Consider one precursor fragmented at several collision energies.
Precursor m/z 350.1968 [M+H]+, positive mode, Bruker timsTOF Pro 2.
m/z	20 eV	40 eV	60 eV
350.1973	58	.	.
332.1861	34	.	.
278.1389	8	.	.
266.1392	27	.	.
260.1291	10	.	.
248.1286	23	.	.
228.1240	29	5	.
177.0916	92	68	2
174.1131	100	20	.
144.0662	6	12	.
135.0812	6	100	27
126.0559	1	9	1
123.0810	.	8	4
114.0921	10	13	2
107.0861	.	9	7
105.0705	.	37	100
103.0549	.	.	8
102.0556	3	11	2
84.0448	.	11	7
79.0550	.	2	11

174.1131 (C8H16NO3+) dominates at low energy and 105.0705 (C8H9+) at high energy.
Q: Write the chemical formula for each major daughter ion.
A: 332.1861 C19H26NO4+, 266.1392 C14H20NO4+, 248.1286 C14H18NO3+, 228.1240 C11H18NO4+, 177.0916 C11H13O2+, 174.1131 C8H16NO3+, 144.0662 C6H10NO3+, 135.0812 C9H11O+
Q: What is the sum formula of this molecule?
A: C19H27NO5
Q: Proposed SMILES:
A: Cc1cccc(OCCC(=O)N(CCC(=O)O)C2CCOCC2)c1C
